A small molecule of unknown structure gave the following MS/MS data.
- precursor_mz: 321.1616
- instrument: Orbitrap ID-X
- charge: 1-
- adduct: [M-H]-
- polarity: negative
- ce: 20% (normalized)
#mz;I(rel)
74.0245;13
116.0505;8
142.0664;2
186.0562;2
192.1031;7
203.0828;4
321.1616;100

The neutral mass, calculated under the [M-H]- assumption, is 321.1616 + 1.0073 = 322.1689 Da.
Formula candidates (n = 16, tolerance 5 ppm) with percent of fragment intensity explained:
C13H22N8S +0.2 ppm, 65%
C17H23FN2O3 -1.2 ppm, 100%
C20H22N2O2 +2.3 ppm, 100%
C10H20F2N8O2 +3.6 ppm, 73%
C15H23ClN6 +5.0 ppm, 65%
Fragment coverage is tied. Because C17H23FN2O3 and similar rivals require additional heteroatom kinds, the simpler C20H22N2O2 is chosen (+2.3 ppm; RDBE 11).
Key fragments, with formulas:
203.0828 C11H11N2O2-, loss of C9H10
192.1031 C11H14NO2-, loss of C9H7N
116.0505 C8H6N-, loss of C12H15NO2
74.0245 C2H4NO2-, loss of C18H17N; glycinate
What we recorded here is N-(2-phenylpropyl)tryptophan, with formula C20H22N2O2 and SMILES CC(CNC(Cc1c[nH]c2ccccc12)C(=O)O)c1ccccc1.
Stereochemical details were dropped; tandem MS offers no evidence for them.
